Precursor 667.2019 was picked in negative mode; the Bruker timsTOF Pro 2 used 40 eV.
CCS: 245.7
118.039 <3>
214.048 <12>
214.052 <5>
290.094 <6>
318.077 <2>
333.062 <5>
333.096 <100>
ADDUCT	[2M-H]-
FORMULA	C16H13F3N4O
SMILES	FC(F)(F)c1cccc(C(C)NC(=O)c2ccc3nncn3c2)c1
